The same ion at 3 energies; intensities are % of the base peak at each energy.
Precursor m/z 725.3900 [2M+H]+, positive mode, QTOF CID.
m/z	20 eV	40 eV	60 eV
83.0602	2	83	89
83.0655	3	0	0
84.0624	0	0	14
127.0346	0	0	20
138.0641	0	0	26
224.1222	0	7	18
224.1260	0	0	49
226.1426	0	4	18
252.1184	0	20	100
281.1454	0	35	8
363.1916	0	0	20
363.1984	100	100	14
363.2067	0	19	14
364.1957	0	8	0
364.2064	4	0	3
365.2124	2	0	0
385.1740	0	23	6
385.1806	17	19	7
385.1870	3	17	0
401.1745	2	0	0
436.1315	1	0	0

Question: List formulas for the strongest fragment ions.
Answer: 127.0346 C7H5F2+; 83.0602 C4H7N2+
Question: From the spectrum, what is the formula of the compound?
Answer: C19H24F2N4O
Question: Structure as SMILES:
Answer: Cn1cc(CNC(=O)N2CCC(CCc3ccc(F)cc3F)CC2)cn1
Question: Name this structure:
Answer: 4-[2-(2,4-difluorophenyl)ethyl]-N-[(1-methyl-1H-pyrazol-4-yl)methyl]piperidine-1-carboxamide
